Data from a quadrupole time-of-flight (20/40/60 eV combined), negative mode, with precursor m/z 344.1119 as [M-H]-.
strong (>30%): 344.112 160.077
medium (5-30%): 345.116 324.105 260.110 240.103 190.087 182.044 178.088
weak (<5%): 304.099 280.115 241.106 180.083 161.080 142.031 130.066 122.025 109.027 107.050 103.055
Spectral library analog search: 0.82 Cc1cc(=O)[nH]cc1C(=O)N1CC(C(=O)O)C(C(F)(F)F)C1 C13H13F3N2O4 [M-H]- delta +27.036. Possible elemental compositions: C14H21ClFN5S (+0.4 ppm), C16H18F3NO4 (+1.1 ppm), C11H19ClF3N5O2 (+3.6 ppm), C14H23F4NS2 (-4.7 ppm), C13H19N3O8 (+5.7 ppm); 67 CHNOPSFCl formulas within 10 ppm. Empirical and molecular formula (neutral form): C16H18F3NO4. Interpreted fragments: 240.103 C15H14NO2-, 182.044 C6H7F3NO2-, 160.077 C10H10NO-. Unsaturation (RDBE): 7. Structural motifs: carboxylic acid; amide; methoxy; benzene ring; pyrrolidine; trifluoromethyl. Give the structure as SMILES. COc1cccc(CCC(=O)N2CC(C(=O)O)C(C(F)(F)F)C2)c1.
